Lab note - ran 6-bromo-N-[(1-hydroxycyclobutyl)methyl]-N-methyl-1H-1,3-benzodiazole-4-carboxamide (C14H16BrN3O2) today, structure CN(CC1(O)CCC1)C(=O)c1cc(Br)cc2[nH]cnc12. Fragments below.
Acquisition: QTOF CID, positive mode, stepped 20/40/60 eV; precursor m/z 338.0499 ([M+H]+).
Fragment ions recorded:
Tall: [222.9520 320.0400 194.9557]
Medium: [98.0965 116.0373]
Short: [167.9446 253.9918]
CCS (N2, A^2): 169.0
